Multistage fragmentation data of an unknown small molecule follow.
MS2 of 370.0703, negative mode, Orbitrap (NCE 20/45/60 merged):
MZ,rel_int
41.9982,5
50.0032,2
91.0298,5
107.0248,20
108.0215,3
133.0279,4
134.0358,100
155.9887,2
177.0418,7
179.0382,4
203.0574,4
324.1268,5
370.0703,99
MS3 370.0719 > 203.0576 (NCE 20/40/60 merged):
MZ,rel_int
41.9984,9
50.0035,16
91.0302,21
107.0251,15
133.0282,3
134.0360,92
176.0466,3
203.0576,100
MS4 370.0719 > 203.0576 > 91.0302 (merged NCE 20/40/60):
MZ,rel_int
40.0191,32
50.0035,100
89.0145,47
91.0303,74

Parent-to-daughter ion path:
C17H13ClN5O3- -(C8H6ClNO)-> C9H7N4O2- -(C4H4N2O2)-> C5H3N2-
1. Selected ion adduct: [M-H]-
2. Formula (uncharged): C17H14ClN5O3
3. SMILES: O=C(NC1CCN(c2cccc(Cl)c2)C1=O)c1ccc2[nH]c(=O)[nH]c2n1
